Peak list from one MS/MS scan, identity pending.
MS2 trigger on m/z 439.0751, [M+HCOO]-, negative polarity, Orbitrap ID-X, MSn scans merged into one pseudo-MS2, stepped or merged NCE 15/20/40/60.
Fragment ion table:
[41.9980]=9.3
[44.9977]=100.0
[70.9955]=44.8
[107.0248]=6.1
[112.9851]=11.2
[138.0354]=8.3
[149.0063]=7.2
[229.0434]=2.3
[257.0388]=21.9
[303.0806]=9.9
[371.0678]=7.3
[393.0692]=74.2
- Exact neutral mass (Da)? 394.0763
- Report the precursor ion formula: C20H15F4N2O3S-
- What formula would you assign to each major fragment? 393.0692 C19H13F4N2OS-; 41.9980 CNO-
- Looking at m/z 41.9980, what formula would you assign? CNO-
- Losses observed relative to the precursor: CH2O2 (formic acid from the adduct) to 393.0692
- Which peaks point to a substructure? 41.9980 = cyanate
- Formula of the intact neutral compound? C19H14F4N2OS
- RDBE: 12
- Structural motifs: amide; benzene ring; thiazole; trifluoromethyl; aryl fluoride
- SMILES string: O=C(NCCc1csc(-c2ccc(C(F)(F)F)cc2)n1)c1ccc(F)cc1
